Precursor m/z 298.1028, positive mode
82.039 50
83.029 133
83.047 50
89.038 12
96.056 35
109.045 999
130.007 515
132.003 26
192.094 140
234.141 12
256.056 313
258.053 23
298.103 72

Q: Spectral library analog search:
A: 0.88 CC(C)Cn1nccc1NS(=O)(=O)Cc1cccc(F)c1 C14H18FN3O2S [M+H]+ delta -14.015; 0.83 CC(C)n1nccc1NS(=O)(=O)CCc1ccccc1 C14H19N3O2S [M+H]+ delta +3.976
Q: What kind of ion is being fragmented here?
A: [M+H]+
Q: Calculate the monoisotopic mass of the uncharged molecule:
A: 297.0947
Q: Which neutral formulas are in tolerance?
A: C10H17F2N3O3S (-1.2 ppm), C8H11F4N7O (-2.0 ppm), C13H16FN3O2S (+2.7 ppm), C13H11N7O2 (-6.4 ppm); 34 CHNOPSFCl formulas within 10 ppm
Q: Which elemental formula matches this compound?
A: C13H16FN3O2S
Q: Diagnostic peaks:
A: 109.045 = fluorobenzyl
Q: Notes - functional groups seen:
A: sulfonamide; benzene ring; pyrazole; aryl fluoride
Q: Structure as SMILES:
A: CC(C)n1nccc1NS(=O)(=O)Cc1cccc(F)c1
Q: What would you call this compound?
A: 1-(3-fluorophenyl)-N-[1-(propan-2-yl)-1H-pyrazol-5-yl]methanesulfonamide
Q: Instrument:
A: Bruker timsTOF Pro 2
Q: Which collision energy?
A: 20/40/60 eV combined
Q: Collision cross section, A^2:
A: 162.4
